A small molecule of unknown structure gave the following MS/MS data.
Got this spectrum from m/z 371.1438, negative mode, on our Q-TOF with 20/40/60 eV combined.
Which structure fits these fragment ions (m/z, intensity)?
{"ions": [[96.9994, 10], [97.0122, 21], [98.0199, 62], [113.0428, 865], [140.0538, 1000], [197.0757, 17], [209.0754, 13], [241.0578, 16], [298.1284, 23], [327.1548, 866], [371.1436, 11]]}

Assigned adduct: [M-H]-. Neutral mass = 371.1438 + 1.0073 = 372.1511 Da.
Formula: C20H24N2O3S, +0.8 ppm, RDBE 10 (one of 95 candidates at 10 ppm).
Product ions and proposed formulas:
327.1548 C19H23N2OS-, loss of carbon dioxide (CO2)
140.0538 C7H10NS-, loss of C13H13NO3
Q: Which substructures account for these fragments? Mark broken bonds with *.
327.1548 *C1(c2ccccc2)CCN(C(=O)c2scnc2C(C)(C)C)CC1
140.0538 *c1scnc1C(C)(C)C
Hence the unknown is CC(C)(C)c1ncsc1C(=O)N1CCC(C(=O)O)(c2ccccc2)CC1, corresponding to C20H24N2O3S.
